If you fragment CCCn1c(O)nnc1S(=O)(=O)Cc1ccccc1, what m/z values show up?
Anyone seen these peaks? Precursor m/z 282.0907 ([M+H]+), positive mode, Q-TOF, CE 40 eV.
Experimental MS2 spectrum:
strong (>30%): 91.055 [C7H7+] 98.035 [C3H4N3O+]
medium (5-30%): 176.082
